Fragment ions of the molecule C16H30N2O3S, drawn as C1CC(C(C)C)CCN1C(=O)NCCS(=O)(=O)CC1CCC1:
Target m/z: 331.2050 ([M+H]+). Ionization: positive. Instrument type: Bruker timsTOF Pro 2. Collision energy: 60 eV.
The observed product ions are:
69.070=14 C5H9+; 83.049=13 C5H7O+; 83.074=12 C5H9N+;
83.086=31 C6H11+; 84.082=19 C5H10N+; 98.061=19 C5H8NO+;
98.097=49 C6H12N+; 109.101=16 C8H13+; 112.076=87 C6H10NO+;
112.113=100 C7H14N+; 126.127=13 C8H16N+; 128.144=28 C8H18N+
